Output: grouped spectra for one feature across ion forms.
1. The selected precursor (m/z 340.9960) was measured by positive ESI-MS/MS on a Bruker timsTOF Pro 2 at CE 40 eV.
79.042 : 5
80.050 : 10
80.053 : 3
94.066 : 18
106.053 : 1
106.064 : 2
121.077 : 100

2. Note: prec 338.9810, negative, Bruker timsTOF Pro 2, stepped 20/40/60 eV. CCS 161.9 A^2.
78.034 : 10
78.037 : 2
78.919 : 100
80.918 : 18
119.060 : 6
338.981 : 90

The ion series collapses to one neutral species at 339.9887 from 340.9960 as [M+H]+, 339.9883 from 338.9810 as [M-H]-.
FORMULA	C13H13BrN2O2S
FRAGMENTS	from the [M+H]+ precursor, 121.077 C7H9N2+; 94.066 C6H8N+; 80.050 C5H6N+; 79.042 C5H5N+
SMILES	CC(NS(=O)(=O)c1ccccc1Br)c1ccncc1
